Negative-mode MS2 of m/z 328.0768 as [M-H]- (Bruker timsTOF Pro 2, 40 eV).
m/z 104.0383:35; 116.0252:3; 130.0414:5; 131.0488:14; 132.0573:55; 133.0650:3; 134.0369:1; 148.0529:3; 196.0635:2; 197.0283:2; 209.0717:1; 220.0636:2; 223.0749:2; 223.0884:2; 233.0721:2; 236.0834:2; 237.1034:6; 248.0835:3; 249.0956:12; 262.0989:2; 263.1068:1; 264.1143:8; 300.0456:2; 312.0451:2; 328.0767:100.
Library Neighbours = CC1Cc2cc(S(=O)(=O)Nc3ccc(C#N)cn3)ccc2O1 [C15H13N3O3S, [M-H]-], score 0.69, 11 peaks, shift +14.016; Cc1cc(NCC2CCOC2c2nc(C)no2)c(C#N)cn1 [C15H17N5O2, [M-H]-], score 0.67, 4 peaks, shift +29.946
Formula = C16H15N3O3S
Fragments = 133.0650 C9H9O-; 132.0573 C7H6N3-; 131.0488 C9H7O-; 130.0414 C7H4N3-; 116.0252 C6H2N3-; 104.0383 C6H4N2-
Groups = nitrile; sulfonamide; benzene ring; pyridine
Smiles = C1c2cc(S(=O)(=O)Nc3cc(C#N)cc(C)n3)ccc2OC1C
Name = N-(4-cyano-6-methylpyridin-2-yl)-2-methyl-2,3-dihydro-1-benzofuran-5-sulfonamide
